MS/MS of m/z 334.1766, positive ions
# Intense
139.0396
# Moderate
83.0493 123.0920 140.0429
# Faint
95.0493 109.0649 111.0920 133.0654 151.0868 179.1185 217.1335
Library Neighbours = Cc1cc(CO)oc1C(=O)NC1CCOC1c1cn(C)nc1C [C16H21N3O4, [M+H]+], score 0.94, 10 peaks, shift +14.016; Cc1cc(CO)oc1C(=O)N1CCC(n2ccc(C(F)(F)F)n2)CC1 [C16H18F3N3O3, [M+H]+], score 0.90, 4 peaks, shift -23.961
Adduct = [M+H]+
Neutral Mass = 333.1689
Candidate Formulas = C17H29ClFNS (0.0 ppm), C12H26F3N3O2S (-1.4 ppm), C17H23N3O4 (+1.4 ppm), C17H23F4NO (-6.8 ppm), C14H27N3O4S (-8.7 ppm); 31 CHNOPSFCl formulas within 10 ppm
Formula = C17H23N3O4
Precursor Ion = C17H24N3O4+
Rdbe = 8
Groups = amide, alcohol, furan, pyrazole
Smiles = c1(C)nn(C)c(C)c1C1OCCC1NC(=O)c1oc(CO)cc1C
Instrument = Bruker timsTOF Pro 2
Collision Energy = 40 eV
Ccs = 182.8
